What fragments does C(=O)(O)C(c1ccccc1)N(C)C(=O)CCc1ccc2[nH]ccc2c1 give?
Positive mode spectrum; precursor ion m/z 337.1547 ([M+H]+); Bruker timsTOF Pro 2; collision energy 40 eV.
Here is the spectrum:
s [above 30% of base peak]: m/z 130.0654 [C9H8N+]; 135.0444 [C8H7O2+]
m [5-30%]: m/z 79.0541 [C6H7+]; 107.0496 [C7H7O+]; 120.0808 [C8H10N+]; 166.0856 [C9H12NO2+]
w [below 5%]: m/z 144.0807 [C10H10N+]; 172.0763 [C11H10NO+]
Ion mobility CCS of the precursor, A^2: 181.3
